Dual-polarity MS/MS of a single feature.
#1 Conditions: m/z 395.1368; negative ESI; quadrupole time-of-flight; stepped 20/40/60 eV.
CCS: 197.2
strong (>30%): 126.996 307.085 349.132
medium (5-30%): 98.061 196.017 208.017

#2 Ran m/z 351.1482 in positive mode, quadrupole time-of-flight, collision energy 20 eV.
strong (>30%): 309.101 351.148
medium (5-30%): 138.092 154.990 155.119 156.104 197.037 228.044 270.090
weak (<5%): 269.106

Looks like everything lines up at 350.1386 from 395.1368 as [M+HCOO]-; 350.1409 from 351.1482 as [M+H]+ neutral.
Formula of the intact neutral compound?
C18H23ClN2O3
Main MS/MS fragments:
from the [M+HCOO]- precursor, 349.132 C18H22ClN2O3-, 307.085 C15H16ClN2O3-, 208.017 C10H7ClNO2-, 196.017 C9H7ClNO2-, 126.996 C6H4ClO-
Candidate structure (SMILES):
CC(C)Oc1ccc(Cl)cc1C(=O)N1CC(NC(=O)C2CCC2)C1
